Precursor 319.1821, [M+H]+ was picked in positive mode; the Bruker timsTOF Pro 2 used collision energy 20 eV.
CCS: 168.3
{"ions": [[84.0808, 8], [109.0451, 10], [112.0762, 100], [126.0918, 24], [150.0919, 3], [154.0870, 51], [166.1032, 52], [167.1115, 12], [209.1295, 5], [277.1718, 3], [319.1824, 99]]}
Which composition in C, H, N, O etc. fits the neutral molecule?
C18H23FN2O2
Elucidated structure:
N1(C(C)=O)CCC(C(=O)N(Cc2cccc(F)c2)C2CC2)CC1
